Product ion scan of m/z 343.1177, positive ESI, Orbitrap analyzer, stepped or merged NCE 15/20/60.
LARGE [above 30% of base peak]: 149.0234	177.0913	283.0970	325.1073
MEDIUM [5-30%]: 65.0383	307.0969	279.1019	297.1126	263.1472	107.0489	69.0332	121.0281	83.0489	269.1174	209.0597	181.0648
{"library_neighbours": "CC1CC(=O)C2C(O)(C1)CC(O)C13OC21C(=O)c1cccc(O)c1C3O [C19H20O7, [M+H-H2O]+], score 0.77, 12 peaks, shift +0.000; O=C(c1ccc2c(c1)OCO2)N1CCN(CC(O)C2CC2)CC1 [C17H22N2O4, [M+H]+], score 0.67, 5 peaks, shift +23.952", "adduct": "[M+H]+", "neutral_mass": "342.1103", "formula": "C19H18O6", "smiles": "O=C1c2cccc(O)c2C(O)C2(O)C1C1=C(CC(C)CC1=O)C1OC12"}
